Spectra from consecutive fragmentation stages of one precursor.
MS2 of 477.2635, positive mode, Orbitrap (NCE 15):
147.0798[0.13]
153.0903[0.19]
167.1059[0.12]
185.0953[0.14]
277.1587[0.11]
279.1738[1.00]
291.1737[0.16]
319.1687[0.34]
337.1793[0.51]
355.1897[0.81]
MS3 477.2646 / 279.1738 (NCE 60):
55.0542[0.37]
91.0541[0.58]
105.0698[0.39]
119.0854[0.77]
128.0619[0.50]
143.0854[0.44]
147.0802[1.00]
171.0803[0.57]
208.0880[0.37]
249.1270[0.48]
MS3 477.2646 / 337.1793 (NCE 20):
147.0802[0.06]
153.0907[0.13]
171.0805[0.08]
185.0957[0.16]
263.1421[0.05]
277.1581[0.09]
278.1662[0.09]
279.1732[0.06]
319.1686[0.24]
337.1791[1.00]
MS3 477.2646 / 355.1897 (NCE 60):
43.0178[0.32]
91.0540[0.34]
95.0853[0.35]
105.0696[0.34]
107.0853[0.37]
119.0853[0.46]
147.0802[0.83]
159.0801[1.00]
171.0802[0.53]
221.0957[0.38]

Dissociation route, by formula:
C27H38FO6+, minus C5H13FO3 gives C22H25O3+
C27H38FO6+, minus C5H11FO2 gives C22H27O4+
adduct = [M+H]+
formula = C27H37FO6
class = Hydroxysteroids
name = Betamethasone valerate
smiles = CCCCC(=O)OC1(C(=O)CO)C(C)CC2C3CCC4=CC(=O)C=CC4(C)C3(F)C(O)CC21C
